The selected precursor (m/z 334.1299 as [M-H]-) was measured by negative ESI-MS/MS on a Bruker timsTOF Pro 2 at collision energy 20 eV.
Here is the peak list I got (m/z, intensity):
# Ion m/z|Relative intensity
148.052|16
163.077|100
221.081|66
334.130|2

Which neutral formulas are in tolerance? C13H17F4N5O (+0.8 ppm), C17H21NO6 (+0.9 ppm), C15H20F3NO4 (+8.2 ppm); 50 CHNOPSFCl formulas within 10 ppm. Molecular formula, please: C17H21NO6. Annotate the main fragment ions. 221.081 C12H13O4-, 163.077 C10H11O2-, 148.052 C9H8O2-. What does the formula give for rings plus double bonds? 8. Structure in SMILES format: CC=Cc1ccc(OCC(=O)N2CCOCC2C(=O)O)c(OC)c1.
